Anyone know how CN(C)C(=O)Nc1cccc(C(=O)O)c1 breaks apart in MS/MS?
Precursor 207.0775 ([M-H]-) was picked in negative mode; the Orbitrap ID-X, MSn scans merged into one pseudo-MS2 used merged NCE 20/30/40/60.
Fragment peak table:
    mz=163.087, intensity=1.00
    mz=118.030, intensity=0.34
    mz=41.998, intensity=0.26
    mz=207.077, intensity=0.21
    mz=162.020, intensity=0.17
    mz=92.050, intensity=0.16
    mz=87.056, intensity=0.02
